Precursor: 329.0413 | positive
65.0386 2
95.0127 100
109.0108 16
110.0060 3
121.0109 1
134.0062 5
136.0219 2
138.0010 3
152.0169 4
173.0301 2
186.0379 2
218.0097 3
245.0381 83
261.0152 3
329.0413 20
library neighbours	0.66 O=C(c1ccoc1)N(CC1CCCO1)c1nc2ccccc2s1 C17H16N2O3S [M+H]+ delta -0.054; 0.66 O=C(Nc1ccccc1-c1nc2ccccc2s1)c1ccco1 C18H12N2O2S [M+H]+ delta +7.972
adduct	[M+H]+
neutral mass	328.0340
formula	C16H12N2O2S2
smiles	O=C(c1ccco1)N1N=C(c2cccs2)CC1c1cccs1
instrument	Orbitrap ID-X
collision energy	stepped or merged NCE 15/20/60
